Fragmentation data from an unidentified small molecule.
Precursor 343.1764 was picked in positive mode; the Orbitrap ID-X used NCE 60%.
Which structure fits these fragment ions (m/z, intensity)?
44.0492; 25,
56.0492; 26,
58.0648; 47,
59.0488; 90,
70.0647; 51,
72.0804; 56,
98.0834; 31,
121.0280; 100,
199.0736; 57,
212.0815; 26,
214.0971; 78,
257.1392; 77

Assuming [M+H]+, what neutral mass results? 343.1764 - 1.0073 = 342.1691 Da.
Candidate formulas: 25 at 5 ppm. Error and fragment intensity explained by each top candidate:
C18H22N4O3 -0.2 ppm, 100%
C10H24ClFN8O2 -1.0 ppm, 91%
C10H26N6O5S +1.7 ppm, 85%
C12H23N8O2P +2.8 ppm, 84%
C11H19FN10O2 +4.3 ppm, 100%
Fragment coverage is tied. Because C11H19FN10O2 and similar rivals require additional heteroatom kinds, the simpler C18H22N4O3 is chosen (-0.2 ppm; RDBE 10).
Taking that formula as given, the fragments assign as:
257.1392 C14H17N4O+, loss of C4H6O2
214.0971 C12H12N3O+, loss of C6H11NO2
199.0736 C11H9N3O+, loss of C7H14NO2
72.0804 C4H10N+, loss of C14H13N3O3
70.0647 C4H8N+, loss of C14H15N3O3
59.0488 C3H7O+, loss of C15H16N4O2
58.0648 C3H8N+, loss of C15H15N3O3
Annotated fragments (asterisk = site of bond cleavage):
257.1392 *N1CCN(c2cc(=O)[nH]nc2-c2ccccc2)CC1
59.0488 *COCC
Verdict: CCOCC(=O)N1CCN(c2cc(=O)[nH]nc2-c2ccccc2)CC1 (formula C18H22N4O3).
